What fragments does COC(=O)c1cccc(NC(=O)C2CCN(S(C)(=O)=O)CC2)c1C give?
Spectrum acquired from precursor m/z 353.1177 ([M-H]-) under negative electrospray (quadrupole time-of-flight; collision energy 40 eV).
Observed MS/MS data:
275.1408 [100%] [C15H19N2O3-] 93.9974 [97%] [CH4NO2S-] 164.0715 [70%] [C9H10NO2-] 78.9742 [20%] [HNO2S-] 243.1134 [19%] [C14H15N2O2-] 257.1292 [14%] [C15H17N2O2-] 78.9863 [11%] [CH3O2S-] 132.0451 [9%] [C8H6NO-] 149.0474 [8%] 105.0583 [8%] [C7H7N-] 162.0596 [5%] [C6H12NO2S-] 106.0667 [5%] [C7H8N-] 199.1232 [3%] [C13H15N2-] 258.1115 [3%] [C15H16NO3-] 63.9631 [2%] [O2S-]
Collision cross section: 186.9
